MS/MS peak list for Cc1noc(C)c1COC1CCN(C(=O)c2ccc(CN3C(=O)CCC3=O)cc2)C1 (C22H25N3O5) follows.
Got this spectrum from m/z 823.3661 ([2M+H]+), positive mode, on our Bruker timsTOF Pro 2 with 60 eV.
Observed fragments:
<mz>303.1339 216.0655 110.0607 68.0500</mz>
<intensity>100 5 33 4</intensity>
CCS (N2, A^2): 273.0
